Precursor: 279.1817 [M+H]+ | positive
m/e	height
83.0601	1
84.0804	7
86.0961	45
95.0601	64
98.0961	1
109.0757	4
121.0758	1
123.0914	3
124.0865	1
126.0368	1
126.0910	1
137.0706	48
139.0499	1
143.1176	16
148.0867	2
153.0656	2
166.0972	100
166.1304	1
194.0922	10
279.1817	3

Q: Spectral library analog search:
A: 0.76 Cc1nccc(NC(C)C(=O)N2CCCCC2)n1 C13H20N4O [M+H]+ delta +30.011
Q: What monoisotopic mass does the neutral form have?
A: 278.1743
Q: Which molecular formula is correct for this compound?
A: C14H22N4O2
Q: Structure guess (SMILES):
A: Cn1cncc1CCC(=O)NCC(=O)N1CCCCC1
Q: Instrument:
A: Orbitrap ID-X
Q: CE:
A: NCE 45
